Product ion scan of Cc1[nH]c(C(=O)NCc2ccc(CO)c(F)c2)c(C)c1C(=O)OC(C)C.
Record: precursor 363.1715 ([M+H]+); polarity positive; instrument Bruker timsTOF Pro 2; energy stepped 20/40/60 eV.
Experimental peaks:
LESS ABUNDANT [5 to 30%]: 95.030 [C6H4F+], 96.082 [C6H10N+], 140.069, 303.114 [C16H16FN2O3+], 321.125 [C16H18FN2O4+] | ABUNDANT [over 30%]: 91.055 [C7H7+], 109.046 [C7H6F+], 111.061 [C7H8F+], 139.056 [C8H8FO+], 166.051, 208.097 [C11H14NO3+], 363.172 [C19H24FN2O4+]
